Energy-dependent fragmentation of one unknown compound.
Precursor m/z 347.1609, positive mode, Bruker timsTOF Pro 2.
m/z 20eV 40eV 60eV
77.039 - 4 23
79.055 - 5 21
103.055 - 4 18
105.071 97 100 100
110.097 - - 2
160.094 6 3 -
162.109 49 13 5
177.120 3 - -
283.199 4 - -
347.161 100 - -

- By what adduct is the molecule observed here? [M+H]+
- Molecular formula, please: C16H24F2N2O2S
- Structure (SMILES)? Cc1cccc(CS(=O)(=O)NCC2CCN(CC(F)F)CC2)c1
